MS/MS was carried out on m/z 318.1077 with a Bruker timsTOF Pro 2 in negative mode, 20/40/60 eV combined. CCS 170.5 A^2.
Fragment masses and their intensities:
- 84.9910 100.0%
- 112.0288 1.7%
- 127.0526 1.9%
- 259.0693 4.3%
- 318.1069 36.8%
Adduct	[M-H]-
Precursor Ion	C13H15F3N3O3-
Fragments	259.0693 C11H10F3N2O2-, 84.9910 CF3O-
Formula	C13H16F3N3O3
Rdbe	6
Smiles	CN(CC(N)=O)CC(=O)NCc1ccccc1OC(F)(F)F
